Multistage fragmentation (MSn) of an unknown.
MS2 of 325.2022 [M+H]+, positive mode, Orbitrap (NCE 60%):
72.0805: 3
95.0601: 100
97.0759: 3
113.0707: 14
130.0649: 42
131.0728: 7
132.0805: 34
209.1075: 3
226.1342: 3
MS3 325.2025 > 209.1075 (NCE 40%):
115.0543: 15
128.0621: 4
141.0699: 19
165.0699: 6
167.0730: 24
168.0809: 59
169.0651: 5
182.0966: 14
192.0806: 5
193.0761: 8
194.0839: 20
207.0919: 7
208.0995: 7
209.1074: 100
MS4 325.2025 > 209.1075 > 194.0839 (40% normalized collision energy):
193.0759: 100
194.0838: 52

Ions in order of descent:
C19H25N4O+ -(C5H12N2O)-> C14H13N2+ -(CH3)-> C13H10N2+
Based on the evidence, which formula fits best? C19H24N4O
SMILES: Cc1cc(CN2Cc3ccccc3CC2C(=O)N2CCCC2)n[nH]1
